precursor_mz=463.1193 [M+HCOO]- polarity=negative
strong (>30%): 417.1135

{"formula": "C20H20ClFN4O3", "precursor_ion": "C21H21ClFN4O5-", "neutral_losses": "CH2O2 (formic acid from the adduct) to 417.1135", "rdbe": "12", "smiles": "[nH]1c(C(=O)NC2CCN(C(=O)c3cc(Cl)c[nH]3)CC2)cc2c(OC)ccc(F)c12", "instrument": "Orbitrap ID-X", "collision_energy": "NCE 15"}
